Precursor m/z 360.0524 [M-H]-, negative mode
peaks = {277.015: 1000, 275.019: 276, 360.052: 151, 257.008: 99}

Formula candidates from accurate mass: C15H12ClF4N3O (-2.3 ppm), C16H10F3N5S (-3.4 ppm), C11H21FNO5PS2 (+3.9 ppm), C10H10ClF2N9O2 (-4.8 ppm); 63 CHNOPSFCl formulas within 5 ppm. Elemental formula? C15H12ClF4N3O. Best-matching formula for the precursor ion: C15H11ClF4N3O-. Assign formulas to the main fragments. 277.015 C11H6ClF4N2-. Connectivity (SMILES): Cn1cc(C(F)(F)F)nc1-c1cc(C(=O)NC2CC2)c(Cl)cc1F. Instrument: Orbitrap ID-X. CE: NCE 15%.
